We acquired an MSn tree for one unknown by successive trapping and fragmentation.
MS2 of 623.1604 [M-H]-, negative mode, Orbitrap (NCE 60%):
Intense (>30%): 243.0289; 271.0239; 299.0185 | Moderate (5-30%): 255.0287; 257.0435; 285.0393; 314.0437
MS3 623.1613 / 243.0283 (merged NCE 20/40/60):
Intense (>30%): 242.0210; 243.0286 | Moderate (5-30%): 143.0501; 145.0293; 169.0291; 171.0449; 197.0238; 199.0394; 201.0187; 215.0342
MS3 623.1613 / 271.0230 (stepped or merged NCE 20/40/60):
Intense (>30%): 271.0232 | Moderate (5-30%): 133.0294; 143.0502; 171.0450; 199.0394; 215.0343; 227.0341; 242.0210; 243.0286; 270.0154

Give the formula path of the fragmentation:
C28H31O16-, minus C14H24O10 gives C14H7O6-
Molecular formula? C28H32O16. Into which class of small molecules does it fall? Flavonoids / Flavonoid glycosides. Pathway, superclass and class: Shikimates and Phenylpropanoids; Flavonoids; Flavonols. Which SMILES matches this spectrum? COc1cc(-c2oc3cc(O)cc(O)c3c(=O)c2OC2OC(CO)C(O)C(O)C2OC2OC(C)C(O)C(O)C2O)ccc1O. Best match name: Isorhamnetin 3-neohesperidoside. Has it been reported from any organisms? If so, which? Calendula officinalis, Zea mays.
